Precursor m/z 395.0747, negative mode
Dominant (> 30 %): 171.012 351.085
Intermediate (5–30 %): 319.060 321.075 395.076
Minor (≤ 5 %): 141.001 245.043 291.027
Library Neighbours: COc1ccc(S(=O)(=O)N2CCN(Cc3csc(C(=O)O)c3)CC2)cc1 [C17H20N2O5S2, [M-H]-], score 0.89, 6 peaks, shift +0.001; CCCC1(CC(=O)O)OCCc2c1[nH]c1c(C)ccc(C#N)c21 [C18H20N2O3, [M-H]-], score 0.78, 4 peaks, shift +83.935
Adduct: [M-H]-
Formula: C17H20N2O5S2
Fragments: 351.085 C16H19N2O3S2-; 321.075 C15H17N2O2S2-; 319.060 C15H15N2O2S2-; 171.012 C7H7O3S-
Smiles: COc1ccc(S(=O)(=O)N2CCN(Cc3ccsc3C(=O)O)CC2)cc1
Name: 3-{[4-(4-methoxybenzenesulfonyl)piperazin-1-yl]methyl}thiophene-2-carboxylic acid
Instrument: Bruker timsTOF Pro 2
Collision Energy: 20 eV
Ccs: 181.3
